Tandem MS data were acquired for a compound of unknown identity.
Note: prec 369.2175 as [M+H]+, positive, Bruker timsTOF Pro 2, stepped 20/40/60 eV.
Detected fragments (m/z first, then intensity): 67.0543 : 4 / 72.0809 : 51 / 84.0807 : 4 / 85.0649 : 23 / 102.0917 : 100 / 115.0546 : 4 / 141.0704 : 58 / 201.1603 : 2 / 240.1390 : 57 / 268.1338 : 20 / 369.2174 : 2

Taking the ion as [M+H]+, the neutral mass is 369.2175 - 1.0073 = 368.2102 Da.
Only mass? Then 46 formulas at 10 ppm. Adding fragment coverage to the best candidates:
C13H30FN6O3P +0.3 ppm, 99%
C22H28N2O3 +0.6 ppm, 100%
C16H29N6O2P +3.4 ppm, 82%
C15H25FN8O2 +4.8 ppm, 100%
C18H24N8O +7.9 ppm, 93%
Rather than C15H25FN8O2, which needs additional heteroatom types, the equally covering C22H28N2O3 is selected (+0.6 ppm, RDBE 10).
Key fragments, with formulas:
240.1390 C16H18NO+, loss of C6H11NO2
141.0704 C11H9+, loss of C11H20N2O3
102.0917 C5H12NO+, loss of C17H17NO2
85.0649 C5H9O+, loss of C17H20N2O2
72.0809 C4H10N+, loss of C18H19NO3; valine immonium
Bond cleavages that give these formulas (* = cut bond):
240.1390 *C(NC(=O)Cc1cccc2ccccc12)C(C)C
141.0704 *Cc1cccc2ccccc12
102.0917 *NCC1CCCO1
85.0649 *CC1CCCO1
Correct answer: CC(C)C(NC(=O)Cc1cccc2ccccc12)C(=O)NCC1CCCO1 with formula C22H28N2O3
